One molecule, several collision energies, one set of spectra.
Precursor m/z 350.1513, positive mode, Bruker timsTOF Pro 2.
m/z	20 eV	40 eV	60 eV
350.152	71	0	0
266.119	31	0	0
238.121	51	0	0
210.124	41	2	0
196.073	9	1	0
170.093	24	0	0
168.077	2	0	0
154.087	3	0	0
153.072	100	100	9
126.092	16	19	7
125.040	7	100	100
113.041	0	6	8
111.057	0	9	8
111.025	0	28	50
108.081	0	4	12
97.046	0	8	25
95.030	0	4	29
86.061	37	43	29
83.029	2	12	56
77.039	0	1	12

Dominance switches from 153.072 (C9H10FO+) to 125.040 (C7H6FO+) across the collision energy range.
- Which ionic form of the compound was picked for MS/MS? [M+H]+
- Fragment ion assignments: 266.119 C14H17FNO3+, 153.072 C9H10FO+, 126.092 C7H12NO+, 125.040 C7H6FO+, 111.025 C6H4FO+, 97.046 C6H6F+, 95.030 C6H4F+, 86.061 C4H8NO+
- Chemical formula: C17H20FN3O4
- Tentative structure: CCC(Oc1ccccc1F)C(=O)N1CC(O)CC1c1nc(C)no1
